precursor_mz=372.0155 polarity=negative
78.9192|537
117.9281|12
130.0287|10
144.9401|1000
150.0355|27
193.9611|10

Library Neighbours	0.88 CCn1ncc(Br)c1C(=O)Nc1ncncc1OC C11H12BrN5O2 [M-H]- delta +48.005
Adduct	[M-H]-
Neutral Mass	373.0226
Formula	C17H13BrFN3O
Fragments	144.9401 C3H2BrN2-, 78.9192 Br-
Smiles	Cc1cc(F)ccc1NC(=O)c1cccc(-n2cc(Br)cn2)c1
Name	3-(4-bromo-1H-pyrazol-1-yl)-N-(4-fluoro-2-methylphenyl)benzamide
Instrument	Bruker timsTOF Pro 2
Collision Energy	60 eV
Ccs	181.0
